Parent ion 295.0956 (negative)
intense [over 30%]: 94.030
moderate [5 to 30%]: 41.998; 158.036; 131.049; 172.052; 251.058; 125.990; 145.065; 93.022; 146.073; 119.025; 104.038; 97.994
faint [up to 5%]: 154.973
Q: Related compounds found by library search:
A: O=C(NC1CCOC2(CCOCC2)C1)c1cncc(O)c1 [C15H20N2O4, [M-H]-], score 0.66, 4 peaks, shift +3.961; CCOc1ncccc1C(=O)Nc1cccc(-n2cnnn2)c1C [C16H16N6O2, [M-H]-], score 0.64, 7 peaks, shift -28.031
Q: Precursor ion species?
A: [M-H]-
Q: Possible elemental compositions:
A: C13H16F4O3 (-2.3 ppm), C14H12N6O2 (+2.4 ppm), C11H16ClF3N4 (+4.4 ppm); 22 CHNOPSFCl formulas within 5 ppm
Q: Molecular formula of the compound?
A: C14H12N6O2
Q: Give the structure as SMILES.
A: Cc1nnnn1-c1cccc(NC(=O)c2ccc(=O)[nH]c2)c1
Q: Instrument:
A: Orbitrap ID-X
Q: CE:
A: NCE 60%
